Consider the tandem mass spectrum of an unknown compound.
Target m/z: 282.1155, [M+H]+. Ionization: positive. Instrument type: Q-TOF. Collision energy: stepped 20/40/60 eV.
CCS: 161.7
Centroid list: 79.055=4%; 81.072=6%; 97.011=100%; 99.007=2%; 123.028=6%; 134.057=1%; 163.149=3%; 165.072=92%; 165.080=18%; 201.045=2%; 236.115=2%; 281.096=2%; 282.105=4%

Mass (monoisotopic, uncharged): 281.1086
Composition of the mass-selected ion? C14H20NO3S+
Formula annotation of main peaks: 165.080 C9H11NO2+; 123.028 C7H7S+; 97.011 C5H5S+; 81.072 C6H9+; 79.055 C6H7+
Give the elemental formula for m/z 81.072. C6H9+
Which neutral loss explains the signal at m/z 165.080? C5H9OS
Chemical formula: C14H19NO3S
Calc. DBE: 6
Does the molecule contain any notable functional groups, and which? carboxylic acid; amide; thiophene
Resolved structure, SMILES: CC(NC(=O)C1(c2cccs2)CCCCC1)C(=O)O
